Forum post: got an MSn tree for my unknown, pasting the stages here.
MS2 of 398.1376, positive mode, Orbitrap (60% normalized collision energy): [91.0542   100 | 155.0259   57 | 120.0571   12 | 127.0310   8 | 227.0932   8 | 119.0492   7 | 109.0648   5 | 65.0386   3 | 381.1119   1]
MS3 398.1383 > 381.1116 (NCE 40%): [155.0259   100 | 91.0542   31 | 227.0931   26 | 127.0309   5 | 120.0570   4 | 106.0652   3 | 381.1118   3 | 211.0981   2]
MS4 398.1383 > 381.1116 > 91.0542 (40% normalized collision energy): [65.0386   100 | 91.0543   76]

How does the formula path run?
C20H21ClN5O2+ -(H3N)-> C20H18ClN4O2+ -(C13H11ClN4O2)-> C7H7+
Adduct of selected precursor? [M+H]+. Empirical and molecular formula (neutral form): C20H20ClN5O2. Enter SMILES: c1ccccc1CNc1nc(NCCc2ccc(O)c(Cl)c2)ncc1C(N)=O.
